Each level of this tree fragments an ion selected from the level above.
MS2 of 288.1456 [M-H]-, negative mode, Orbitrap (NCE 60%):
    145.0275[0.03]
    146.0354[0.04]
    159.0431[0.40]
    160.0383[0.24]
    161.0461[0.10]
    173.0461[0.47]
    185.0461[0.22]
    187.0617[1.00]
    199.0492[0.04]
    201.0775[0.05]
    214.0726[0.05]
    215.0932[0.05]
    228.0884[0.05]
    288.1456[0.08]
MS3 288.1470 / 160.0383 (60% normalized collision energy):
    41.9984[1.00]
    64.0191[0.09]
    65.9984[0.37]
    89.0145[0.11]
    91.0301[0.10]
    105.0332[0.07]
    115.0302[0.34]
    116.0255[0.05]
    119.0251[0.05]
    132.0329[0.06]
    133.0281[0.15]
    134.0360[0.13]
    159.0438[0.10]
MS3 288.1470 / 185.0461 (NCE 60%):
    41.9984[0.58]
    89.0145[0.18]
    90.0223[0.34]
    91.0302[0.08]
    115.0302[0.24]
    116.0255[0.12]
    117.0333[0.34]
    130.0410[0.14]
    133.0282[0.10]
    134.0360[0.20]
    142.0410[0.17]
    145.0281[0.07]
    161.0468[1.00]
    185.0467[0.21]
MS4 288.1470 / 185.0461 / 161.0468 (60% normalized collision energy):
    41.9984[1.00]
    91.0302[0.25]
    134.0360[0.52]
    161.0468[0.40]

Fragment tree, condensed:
C14H18N5O2-, minus C7H14NO gives C7H4N4O-
C14H18N5O2-, minus C5H13NO gives C9H5N4O-, minus C2 gives C7H5N4O-
Formula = C14H19N5O2
Smiles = COCCN1CCN(c2nccc3c(=O)[nH]cnc23)CC1
